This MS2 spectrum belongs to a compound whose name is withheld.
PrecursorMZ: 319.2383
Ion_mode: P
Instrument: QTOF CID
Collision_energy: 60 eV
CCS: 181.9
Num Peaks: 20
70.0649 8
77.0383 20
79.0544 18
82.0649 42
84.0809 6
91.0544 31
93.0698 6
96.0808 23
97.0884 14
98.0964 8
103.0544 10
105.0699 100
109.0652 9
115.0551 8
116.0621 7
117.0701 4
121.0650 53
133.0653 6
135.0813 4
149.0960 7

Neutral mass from [M+H]+: 319.2383 - 1.0073 = 318.2310 Da.
Neutral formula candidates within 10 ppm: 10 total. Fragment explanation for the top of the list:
C19H30N2O2 +0.9 ppm, 100%
C12H30N8S -1.2 ppm, 33%
C14H31ClN6 +3.6 ppm, 45%
C12H27FN8O +5.8 ppm, 39%
C15H26N8 +9.4 ppm, 81%
C19H30N2O2 accounts for m/z 135.0813 as C9H11O+, something the runner-up C15H26N8 cannot do.
The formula C19H30N2O2 best accounts for the observed fragments, at +0.9 ppm and RDBE 6.
Product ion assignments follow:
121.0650 C8H9O+, loss of C11H22N2O
105.0699 C8H9+, loss of C11H22N2O2
103.0544 C8H7+, loss of C11H24N2O2
97.0884 C6H11N+, loss of C13H20NO2
96.0808 C6H10N+, loss of C13H21NO2
91.0544 C7H7+, loss of C12H24N2O2; benzyl/tropylium
82.0649 C5H8N+, loss of C14H23NO2
79.0544 C6H7+, loss of C13H24N2O2
77.0383 C6H5+, loss of C13H26N2O2; phenyl
Putative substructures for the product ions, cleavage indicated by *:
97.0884 *C1CCN(*)C(C)C1
96.0808 *C1CCN(*)C(C)C1
91.0544 *c1ccc(C)cc1*
82.0649 *CC(N)CC(*)C
Best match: Cc1ccc(C(C)C)c(OC(C)C(=O)N2CCC(N)CC2C)c1 [C19H30N2O2]
